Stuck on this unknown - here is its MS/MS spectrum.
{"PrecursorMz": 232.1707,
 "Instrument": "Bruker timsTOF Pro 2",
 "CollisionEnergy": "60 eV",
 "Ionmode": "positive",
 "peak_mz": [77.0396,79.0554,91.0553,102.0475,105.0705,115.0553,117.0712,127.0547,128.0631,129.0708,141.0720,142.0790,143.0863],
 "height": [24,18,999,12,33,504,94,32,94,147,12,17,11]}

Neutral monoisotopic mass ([M+H-H2O]+): 232.1707 + 17.0033 = 249.1740 Da
Formula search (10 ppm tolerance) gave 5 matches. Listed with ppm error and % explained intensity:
C12H24FNO3 -0.1 ppm, 0%
C15H23NO2 +4.5 ppm, 98%
C12H27NO2S -9.1 ppm, 0%
Given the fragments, C15H23NO2 is the most plausible formula (+4.5 ppm; RDBE 5).
Main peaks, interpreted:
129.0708 C10H9+, loss of C5H13NO
128.0631 C10H8+, loss of C5H14NO
127.0547 C10H7+, loss of C5H15NO
117.0712 C9H9+, loss of C6H13NO
115.0553 C9H7+, loss of C6H15NO
91.0553 C7H7+, loss of C8H15NO; benzyl/tropylium
Assign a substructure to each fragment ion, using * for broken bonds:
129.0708 *CC(*)(C)Cc1ccccc1
117.0712 *C(*)(C)Cc1ccccc1
115.0553 *C(*)(C)Cc1ccccc1
91.0553 *Cc1ccccc1
Structure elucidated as CCC(=O)NCC(C)(Cc1ccccc1)C(C)O; its formula is C15H23NO2.
